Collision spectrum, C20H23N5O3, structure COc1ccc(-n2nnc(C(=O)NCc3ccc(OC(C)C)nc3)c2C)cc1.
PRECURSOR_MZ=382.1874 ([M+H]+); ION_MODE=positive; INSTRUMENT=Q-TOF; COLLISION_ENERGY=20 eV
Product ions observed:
peak  Peak m/z  rel_int %
1  108.045  9
2  162.092  2
3  188.072  3
4  216.078  8
5  233.104  100
6  245.105  6
7  340.141  41
8  382.189  12
Ion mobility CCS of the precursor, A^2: 207.5
